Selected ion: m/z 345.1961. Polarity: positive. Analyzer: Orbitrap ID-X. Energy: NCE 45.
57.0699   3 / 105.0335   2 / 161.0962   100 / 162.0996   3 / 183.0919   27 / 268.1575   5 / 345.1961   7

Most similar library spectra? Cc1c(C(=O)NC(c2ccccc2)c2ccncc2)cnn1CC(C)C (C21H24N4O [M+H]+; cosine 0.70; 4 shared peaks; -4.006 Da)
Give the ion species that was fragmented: [M+H]+
Formula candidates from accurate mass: C23H24N2O (-0.1 ppm), C13H22F2N8O (+1.0 ppm), C12H27ClF2N6O (-4.3 ppm); 20 CHNOPSFCl formulas within 5 ppm
Best-fit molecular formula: C23H24N2O
Indicative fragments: 105.0335 = benzoyl, 57.0699 = butyl cation
In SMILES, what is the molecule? c1(NC(=O)c2ccc(C(C)(C)C)cc2)ccc(Nc2ccccc2)cc1
